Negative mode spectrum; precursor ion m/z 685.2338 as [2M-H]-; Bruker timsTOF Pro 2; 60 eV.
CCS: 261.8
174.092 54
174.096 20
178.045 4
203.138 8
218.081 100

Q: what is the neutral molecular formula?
C19H18FNO4
Calc. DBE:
11
Deduced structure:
O=C(O)c1ccccc1CCC(=O)N1CCOc2cccc(F)c2C1
What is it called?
2-[3-(6-fluoro-2,3,4,5-tetrahydro-1,4-benzoxazepin-4-yl)-3-oxopropyl]benzoic acid
